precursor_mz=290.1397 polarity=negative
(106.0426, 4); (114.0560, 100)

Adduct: [M-H]-
Neutral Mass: 291.1471
Candidate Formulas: C16H21NO4 (-0.3 ppm), C11H21F4NO3 (+4.2 ppm), C17H17N5 (-4.9 ppm), C7H20F3N7S (+5.8 ppm), C12H17N7O2 (+8.9 ppm); 17 CHNOPSFCl formulas within 10 ppm
Formula: C16H21NO4
Groups: carboxylic acid; amide; methoxy; benzene ring; pyrrolidine
Smiles: COc1ccc(CCCC(=O)N2CCCC2C(=O)O)cc1
Instrument: Bruker timsTOF Pro 2
Collision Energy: 40 eV
Ccs: 181.1
